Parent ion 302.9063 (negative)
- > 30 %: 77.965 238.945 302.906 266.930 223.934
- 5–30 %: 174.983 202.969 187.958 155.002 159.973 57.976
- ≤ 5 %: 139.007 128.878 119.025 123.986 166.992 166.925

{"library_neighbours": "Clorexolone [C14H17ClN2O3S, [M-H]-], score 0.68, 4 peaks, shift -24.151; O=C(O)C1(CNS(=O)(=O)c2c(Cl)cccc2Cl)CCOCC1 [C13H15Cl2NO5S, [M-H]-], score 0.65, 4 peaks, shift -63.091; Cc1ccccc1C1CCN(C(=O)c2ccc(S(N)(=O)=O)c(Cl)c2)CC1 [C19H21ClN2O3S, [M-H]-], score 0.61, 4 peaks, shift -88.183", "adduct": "[M-H]-", "candidate_formulas": "C8H2ClF4O2PS (-0.7 ppm), C9H2Cl2F4OS (-1.2 ppm), C6H6Cl2N2O4S2 (-3.4 ppm), C7F4O5S2 (+4.1 ppm); 9 CHNOPSFCl formulas within 5 ppm", "formula": "C6H6Cl2N2O4S2", "rdbe": "4", "groups": "sulfonamide; benzene ring; aryl chloride", "name": "dichlorphenamide", "smiles": "NS(=O)(=O)c1cc(Cl)c(Cl)c(S(N)(=O)=O)c1", "instrument": "Orbitrap ID-X", "collision_energy": "NCE 30%"}
